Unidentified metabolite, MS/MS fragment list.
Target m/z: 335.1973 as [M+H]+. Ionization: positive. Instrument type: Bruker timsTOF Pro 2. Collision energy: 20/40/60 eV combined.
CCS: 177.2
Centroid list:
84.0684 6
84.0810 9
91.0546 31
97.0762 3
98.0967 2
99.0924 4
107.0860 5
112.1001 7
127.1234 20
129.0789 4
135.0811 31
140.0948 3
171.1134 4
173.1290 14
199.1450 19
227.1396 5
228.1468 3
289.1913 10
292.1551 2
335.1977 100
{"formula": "C18H26N2O4", "smiles": "CCC(C(=O)O)N1CCN(C(=O)C(C)Oc2ccccc2C)CC1"}
